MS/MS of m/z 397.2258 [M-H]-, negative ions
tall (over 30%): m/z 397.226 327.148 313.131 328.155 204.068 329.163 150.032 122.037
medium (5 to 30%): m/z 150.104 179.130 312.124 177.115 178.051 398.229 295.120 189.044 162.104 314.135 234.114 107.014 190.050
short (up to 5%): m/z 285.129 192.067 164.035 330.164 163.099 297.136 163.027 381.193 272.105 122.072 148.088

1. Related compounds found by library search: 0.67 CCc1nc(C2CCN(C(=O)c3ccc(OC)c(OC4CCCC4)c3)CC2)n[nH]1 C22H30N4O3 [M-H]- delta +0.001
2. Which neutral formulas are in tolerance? C18H38O7S (-1.9 ppm), C22H30N4O3 (+3.2 ppm), C12H28F2N10O3 (+4.2 ppm), C22H38O2S2 (+4.4 ppm), C14H29F3N8O2 (-8.7 ppm); 59 CHNOPSFCl formulas within 10 ppm
3. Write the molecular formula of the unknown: C22H30N4O3
4. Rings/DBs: 10
5. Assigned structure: CCc1nc(C2CCN(C(=O)c3ccc(OC4CCCC4)c(OC)c3)CC2)n[nH]1
6. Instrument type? Bruker timsTOF Pro 2
7. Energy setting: 40 eV
8. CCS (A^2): 212.3
